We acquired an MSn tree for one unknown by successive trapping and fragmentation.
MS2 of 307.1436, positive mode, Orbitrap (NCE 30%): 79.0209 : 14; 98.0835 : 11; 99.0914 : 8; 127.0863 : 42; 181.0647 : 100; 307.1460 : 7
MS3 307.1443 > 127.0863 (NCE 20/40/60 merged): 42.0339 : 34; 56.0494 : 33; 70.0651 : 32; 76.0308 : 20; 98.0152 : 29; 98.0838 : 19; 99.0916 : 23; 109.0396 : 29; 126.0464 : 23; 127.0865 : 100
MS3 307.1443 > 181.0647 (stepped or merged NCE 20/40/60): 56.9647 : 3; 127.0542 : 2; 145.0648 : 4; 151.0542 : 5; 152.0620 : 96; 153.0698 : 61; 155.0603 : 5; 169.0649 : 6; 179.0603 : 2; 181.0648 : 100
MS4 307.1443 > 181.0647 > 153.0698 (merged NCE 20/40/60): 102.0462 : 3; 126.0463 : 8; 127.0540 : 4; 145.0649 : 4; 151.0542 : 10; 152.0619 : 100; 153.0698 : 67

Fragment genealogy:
C19H19N2O2+ -(C13H8O)-> C6H11N2O+
C19H19N2O2+ -(C6H10N2O)-> C13H9O+ -(CO)-> C12H9+
- Name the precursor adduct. [M+H-H2O]+
- Molecular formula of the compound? C19H20N2O3
- Enter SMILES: C1CN(C(=O)c2ccccc2-c2ccccc2C(=O)O)CCN1C
